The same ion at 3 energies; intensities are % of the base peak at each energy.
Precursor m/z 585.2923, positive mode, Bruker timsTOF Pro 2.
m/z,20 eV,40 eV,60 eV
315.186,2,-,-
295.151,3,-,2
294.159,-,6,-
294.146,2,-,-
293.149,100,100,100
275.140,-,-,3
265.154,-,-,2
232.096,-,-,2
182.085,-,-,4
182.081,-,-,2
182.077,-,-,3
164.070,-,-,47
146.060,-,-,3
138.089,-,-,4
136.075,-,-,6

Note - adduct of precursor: [2M+H]+. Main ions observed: 293.149 C15H21N2O4+, 164.070 C9H10NO2+. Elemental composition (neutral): C15H20N2O4. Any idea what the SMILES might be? CC(C)c1cc(C(=O)N2CC(C)C(C(=O)O)C2)cc(O)n1.
